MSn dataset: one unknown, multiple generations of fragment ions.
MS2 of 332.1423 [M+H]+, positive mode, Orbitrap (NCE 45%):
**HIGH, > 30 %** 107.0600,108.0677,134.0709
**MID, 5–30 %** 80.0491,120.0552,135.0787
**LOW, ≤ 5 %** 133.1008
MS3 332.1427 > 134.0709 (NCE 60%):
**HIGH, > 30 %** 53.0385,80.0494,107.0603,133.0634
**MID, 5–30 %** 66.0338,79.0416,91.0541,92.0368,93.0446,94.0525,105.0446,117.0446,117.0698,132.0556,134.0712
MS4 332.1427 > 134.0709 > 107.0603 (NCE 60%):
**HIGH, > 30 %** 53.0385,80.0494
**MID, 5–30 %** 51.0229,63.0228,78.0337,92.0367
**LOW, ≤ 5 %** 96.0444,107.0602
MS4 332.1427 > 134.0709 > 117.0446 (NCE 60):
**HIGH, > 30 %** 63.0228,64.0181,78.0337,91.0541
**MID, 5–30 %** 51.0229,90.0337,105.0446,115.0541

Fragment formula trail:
C17H22N3O2S+ -(C10H14O2S)-> C7H8N3+ -(CHN)-> C6H7N2+
C17H22N3O2S+ -(C10H14O2S)-> C7H8N3+ -(H3N)-> C7H5N2+
Question: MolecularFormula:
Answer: C17H21N3O2S
Question: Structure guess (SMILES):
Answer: Cc1cc(C)c(C)c(S(=O)(=O)N2CCc3ncncc3C2)c1C
